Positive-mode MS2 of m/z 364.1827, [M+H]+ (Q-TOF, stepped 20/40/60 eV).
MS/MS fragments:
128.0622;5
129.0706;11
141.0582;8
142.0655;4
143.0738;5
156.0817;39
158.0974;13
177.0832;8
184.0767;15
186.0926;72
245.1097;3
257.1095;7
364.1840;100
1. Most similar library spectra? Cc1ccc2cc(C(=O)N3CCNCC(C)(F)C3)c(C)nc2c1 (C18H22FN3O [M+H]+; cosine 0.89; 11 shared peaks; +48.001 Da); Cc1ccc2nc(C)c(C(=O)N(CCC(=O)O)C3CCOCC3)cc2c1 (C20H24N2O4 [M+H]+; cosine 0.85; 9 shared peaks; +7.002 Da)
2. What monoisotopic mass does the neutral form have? 363.1747
3. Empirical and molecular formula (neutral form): C22H22FN3O
4. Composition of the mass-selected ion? C22H23FN3O+
5. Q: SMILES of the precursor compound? N1(c2ccccc2F)CCN(C(=O)c2cc3cc(C)ccc3nc2C)CC1
